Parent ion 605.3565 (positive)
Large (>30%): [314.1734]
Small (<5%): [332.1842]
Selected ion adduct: [2M+Na]+. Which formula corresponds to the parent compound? C17H25NO3. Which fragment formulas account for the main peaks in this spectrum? 314.1734 C17H25NNaO3+. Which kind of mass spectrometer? Bruker timsTOF Pro 2. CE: stepped 20/40/60 eV. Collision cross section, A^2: 266.0.
